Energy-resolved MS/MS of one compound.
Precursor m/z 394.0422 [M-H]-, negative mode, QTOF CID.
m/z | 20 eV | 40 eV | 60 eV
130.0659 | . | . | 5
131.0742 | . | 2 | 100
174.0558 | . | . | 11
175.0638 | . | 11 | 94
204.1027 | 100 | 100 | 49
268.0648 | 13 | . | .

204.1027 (C12H14NO2-) rules the low-energy spectrum, and 131.0742 (C9H9N-) rules the high-energy one.
- Exercise: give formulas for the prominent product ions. 268.0648 C12H14NO4S-, 204.1027 C12H14NO2-, 174.0558 C10H8NO2-, 131.0742 C9H9N-
- What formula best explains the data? C17H17NO6S2
- Structure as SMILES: CCOC(=O)c1ccc2c(c1)CCCN2S(=O)(=O)c1cc(C(=O)O)cs1
